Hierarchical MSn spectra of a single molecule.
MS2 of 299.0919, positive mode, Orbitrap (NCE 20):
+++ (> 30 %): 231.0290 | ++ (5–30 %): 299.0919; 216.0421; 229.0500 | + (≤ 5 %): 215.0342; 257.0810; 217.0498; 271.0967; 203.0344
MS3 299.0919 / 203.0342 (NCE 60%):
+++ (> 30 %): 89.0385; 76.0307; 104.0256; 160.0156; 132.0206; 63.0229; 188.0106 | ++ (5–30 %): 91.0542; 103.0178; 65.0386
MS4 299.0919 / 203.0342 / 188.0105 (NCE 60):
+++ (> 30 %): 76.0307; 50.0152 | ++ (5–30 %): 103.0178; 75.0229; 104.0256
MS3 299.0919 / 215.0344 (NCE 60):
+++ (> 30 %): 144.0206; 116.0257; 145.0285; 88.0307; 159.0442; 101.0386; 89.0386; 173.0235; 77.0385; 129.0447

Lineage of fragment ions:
C17H15O5+, minus C6H8O gives C11H7O4+, minus CH3 gives C10H4O4+
C17H15O5+, minus C5H8O gives C12H7O4+
How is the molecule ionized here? [M+H-H2O]+. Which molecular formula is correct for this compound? C17H16O6. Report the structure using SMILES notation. o1ccc2c(OCC(O)C(=C)C)c3ccc(=O)oc3c(OC)c12. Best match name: Apaensin. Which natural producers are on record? Angelica dahurica.
